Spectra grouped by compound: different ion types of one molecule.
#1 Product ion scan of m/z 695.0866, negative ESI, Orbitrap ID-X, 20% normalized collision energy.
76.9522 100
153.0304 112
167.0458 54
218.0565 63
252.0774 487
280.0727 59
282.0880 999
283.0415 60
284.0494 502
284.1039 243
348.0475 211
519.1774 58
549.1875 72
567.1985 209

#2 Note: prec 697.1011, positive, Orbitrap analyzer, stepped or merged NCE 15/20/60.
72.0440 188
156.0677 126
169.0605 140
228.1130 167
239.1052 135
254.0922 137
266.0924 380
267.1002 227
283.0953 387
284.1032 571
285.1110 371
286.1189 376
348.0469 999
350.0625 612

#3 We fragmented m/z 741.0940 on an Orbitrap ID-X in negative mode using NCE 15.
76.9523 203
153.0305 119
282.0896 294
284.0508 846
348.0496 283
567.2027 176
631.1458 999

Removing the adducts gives 696.0939 from 695.0866 as [M-H]-; 696.0938 from 697.1011 as [M+H]+; 696.0958 from 741.0940 as [M+HCOO]-.
So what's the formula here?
C30H28N6O6S4
MS2 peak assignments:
from the [M+HCOO]- precursor, 631.1458 C30H27N6O6S2-; 153.0305 C6H5N2O3-; 76.9523 CHS2-
Name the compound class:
Organoheterocyclic compounds > Indoles and derivatives
What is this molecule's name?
Chaetocin
Compound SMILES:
CN1C(=O)C23CC4(C56CC78SSC(CO)(C(=O)N7C5Nc5ccccc56)N(C)C8=O)c5ccccc5NC4N2C(=O)C1(CO)SS3
